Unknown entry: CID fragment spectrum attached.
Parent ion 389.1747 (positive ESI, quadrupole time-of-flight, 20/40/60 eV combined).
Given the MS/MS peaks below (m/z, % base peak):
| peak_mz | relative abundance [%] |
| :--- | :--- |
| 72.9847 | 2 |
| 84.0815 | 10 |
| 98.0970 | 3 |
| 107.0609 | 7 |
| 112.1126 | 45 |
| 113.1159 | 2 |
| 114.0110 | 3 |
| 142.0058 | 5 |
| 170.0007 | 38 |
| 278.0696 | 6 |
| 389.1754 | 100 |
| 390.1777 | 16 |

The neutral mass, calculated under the [M+H]+ assumption, is 389.1747 - 1.0073 = 388.1674 Da.
10 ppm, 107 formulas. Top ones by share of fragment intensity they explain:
C13H25ClN10S +0.3 ppm, 87%
C18H24N6O2S -1.9 ppm, 87%
C20H25ClN4O2 +2.1 ppm, 87%
C19H25N4O3P +2.6 ppm, 87%
The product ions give C20H25ClN4O2 and C13H25ClN10S the same support; formula: C20H25ClN4O2 (+2.1 ppm, RDBE 10).
The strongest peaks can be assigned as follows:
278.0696 C13H13ClN3O2+, loss of C7H13N
170.0007 C7H5ClNO2+, loss of C13H21N3
142.0058 C6H5ClNO+, loss of C14H21N3O
112.1126 C7H14N+, loss of C13H12ClN3O2
107.0609 C6H7N2+, loss of C14H19ClN2O2
98.0970 C6H12N+, loss of C14H14ClN3O2
84.0815 C5H10N+, loss of C15H16ClN3O2
The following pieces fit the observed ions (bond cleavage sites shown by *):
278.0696 *N(Cc1ccncc1)C(=O)c1cnc(OC)c(Cl)c1
170.0007 *C(=O)c1cnc(OC)c(Cl)c1
142.0058 *c1cnc(OC)c(Cl)c1
112.1126 *CC1CCCN1CC
Spectrum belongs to 5-chloro-N-[(1-ethylpyrrolidin-2-yl)methyl]-6-methoxy-N-[(pyridin-4-yl)methyl]pyridine-3-carboxamide (C20H25ClN4O2); structure given as c1(Cl)cc(C(=O)N(Cc2ccncc2)CC2CCCN2CC)cnc1OC.
Stereo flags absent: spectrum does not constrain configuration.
